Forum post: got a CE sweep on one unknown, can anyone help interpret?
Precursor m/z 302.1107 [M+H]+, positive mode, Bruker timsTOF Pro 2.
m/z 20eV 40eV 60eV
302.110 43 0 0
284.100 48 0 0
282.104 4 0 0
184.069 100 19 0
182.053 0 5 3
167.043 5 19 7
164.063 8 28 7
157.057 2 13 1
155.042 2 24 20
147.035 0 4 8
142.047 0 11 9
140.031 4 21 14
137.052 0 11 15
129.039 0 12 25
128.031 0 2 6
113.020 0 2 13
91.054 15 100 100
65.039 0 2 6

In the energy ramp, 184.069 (C8H8F2N3+) starts as the base peak and 91.054 (C7H7+) ends as it.
1. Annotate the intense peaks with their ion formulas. 284.100 C16H12F2N3+, 184.069 C8H8F2N3+, 142.047 C7H6F2N+, 140.031 C7H4F2N+, 129.039 C6H5F2N+, 113.020 C6H3F2+, 91.054 C7H7+
2. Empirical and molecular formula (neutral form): C16H13F2N3O
3. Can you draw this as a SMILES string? Fc1ccc(NCc2noc(Cc3ccccc3)n2)cc1F
